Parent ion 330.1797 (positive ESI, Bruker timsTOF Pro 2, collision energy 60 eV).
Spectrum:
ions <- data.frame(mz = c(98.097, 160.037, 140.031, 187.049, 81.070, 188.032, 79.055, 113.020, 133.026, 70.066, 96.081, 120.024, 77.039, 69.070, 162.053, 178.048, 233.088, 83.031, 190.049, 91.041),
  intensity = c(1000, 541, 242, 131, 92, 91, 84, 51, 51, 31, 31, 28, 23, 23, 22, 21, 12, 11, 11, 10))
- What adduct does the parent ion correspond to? [M+H]+
- Formula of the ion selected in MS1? C16H23F3N3O+
- Write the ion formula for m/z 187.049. C8H6F3N2+
- So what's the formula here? C16H22F3N3O
- Key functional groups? amide, secondary amine, pyridine, trifluoromethyl
- Compound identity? N-(azepan-4-yl)-N-ethyl-2-methyl-5-(trifluoromethyl)pyridine-3-carboxamide
- Compound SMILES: CCN(C(=O)c1cc(C(F)(F)F)cnc1C)C1CCCNCC1
